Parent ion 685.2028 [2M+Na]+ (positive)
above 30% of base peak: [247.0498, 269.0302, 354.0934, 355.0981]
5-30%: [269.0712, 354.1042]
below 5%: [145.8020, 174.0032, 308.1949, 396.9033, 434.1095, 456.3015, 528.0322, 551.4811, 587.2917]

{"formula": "C13H13F4N5O", "smiles": "CC(C)n1nnnc1-c1ccc(NC(=O)CC(F)(F)F)cc1F", "instrument": "Bruker timsTOF Pro 2", "collision_energy": "60 eV", "ccs": "254.8"}
